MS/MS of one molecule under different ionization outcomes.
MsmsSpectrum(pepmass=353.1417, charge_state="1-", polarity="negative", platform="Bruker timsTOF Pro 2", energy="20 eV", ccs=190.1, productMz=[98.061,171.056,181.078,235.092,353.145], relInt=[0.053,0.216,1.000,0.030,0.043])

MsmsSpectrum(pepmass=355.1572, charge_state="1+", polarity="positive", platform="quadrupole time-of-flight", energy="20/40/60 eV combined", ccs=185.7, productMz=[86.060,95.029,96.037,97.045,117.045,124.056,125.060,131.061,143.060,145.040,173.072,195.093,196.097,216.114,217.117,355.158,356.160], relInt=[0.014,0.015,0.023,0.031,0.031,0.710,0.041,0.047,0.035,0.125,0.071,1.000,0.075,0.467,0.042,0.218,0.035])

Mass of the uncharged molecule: 354.1490 from 353.1417 as [M-H]-; 354.1499 from 355.1572 as [M+H]+.
1. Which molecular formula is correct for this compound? C19H19FN4O2
2. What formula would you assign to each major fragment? from the [M-H]- precursor, 181.078 C9H10FN2O-; 171.056 C10H7N2O-; 98.061 C5H8NO-
3. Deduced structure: CN(CCC(=O)Nc1ccccc1C#N)CC(=O)Nc1cccc(F)c1
